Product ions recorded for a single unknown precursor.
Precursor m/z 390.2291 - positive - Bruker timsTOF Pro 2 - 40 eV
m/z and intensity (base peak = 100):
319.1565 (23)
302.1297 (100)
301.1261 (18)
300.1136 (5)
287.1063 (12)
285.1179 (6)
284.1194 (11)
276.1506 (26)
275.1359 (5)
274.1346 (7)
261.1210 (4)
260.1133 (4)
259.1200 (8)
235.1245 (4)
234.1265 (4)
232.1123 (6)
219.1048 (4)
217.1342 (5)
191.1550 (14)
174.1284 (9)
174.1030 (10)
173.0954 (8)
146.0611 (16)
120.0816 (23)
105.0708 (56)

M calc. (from [M+H]+): 390.2291 - 1.0073 = 389.2218 Da
Got 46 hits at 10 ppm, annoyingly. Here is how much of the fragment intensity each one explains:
C15H29ClFN9 -0.1 ppm, 74%
C23H27N5O +0.7 ppm, 86%
C15H31N7O3S +2.3 ppm, 75%
C18H27F4N5 +4.0 ppm, 70%
Highest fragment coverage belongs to C23H27N5O, which deviates by +0.7 ppm and has RDBE 13.
With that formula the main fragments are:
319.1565 C19H19N4O+, loss of pyrrolidine (C4H9N)
302.1297 C19H16N3O+, loss of C4H12N2
146.0611 C9H8NO+, loss of C14H20N4
120.0816 C8H10N+, loss of C15H18N4O
105.0708 C8H9+, loss of C15H19N5O
These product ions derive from Cn1cc(-c2ccccc2)c(NC(=O)NCc2cccc(CN3CCCC3)c2)n1, molecular formula C23H27N5O.
